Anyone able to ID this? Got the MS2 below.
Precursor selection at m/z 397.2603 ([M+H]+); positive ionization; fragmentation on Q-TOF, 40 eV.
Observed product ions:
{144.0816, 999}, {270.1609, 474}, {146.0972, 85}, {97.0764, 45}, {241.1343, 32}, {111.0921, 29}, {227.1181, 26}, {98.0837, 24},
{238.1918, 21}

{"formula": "C23H32N4O2", "smiles": "Cc1cc2ccccc2n1CC(=O)N1CCN(CC(=O)N2CCCCCC2)CC1", "name": "1-{4-[2-(azepan-1-yl)-2-oxoethyl]piperazin-1-yl}-2-(2-methyl-1H-indol-1-yl)ethan-1-one"}
